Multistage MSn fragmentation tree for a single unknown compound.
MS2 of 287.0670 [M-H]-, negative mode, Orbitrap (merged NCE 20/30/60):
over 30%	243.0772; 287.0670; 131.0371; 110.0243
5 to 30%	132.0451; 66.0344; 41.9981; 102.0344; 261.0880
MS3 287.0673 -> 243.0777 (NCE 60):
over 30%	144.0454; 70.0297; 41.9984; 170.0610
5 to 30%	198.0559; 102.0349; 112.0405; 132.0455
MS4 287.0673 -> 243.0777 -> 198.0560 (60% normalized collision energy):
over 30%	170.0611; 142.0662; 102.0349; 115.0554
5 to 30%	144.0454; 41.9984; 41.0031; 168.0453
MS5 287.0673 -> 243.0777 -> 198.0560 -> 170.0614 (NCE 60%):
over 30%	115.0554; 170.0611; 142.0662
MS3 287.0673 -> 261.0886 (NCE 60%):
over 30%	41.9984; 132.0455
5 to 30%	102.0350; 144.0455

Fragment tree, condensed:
C14H11N2O5- -(CO2)-> C13H11N2O3- -(CH3NO)-> C12H8NO2- -(CO)-> C11H8NO-
State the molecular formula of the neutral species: C14H12N2O5. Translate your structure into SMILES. O=C1CCC(N2Cc3ccc(C(=O)O)cc3C2=O)C(=O)N1.
